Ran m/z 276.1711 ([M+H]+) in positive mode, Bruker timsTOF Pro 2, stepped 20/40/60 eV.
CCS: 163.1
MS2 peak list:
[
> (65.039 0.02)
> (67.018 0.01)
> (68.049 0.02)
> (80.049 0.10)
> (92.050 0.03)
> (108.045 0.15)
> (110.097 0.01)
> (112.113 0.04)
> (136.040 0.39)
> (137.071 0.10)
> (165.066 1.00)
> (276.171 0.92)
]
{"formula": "C15H21N3O2", "smiles": "Cc1nn(C)c(=O)c(C(=O)N2CC3CCCC3C2)c1C"}
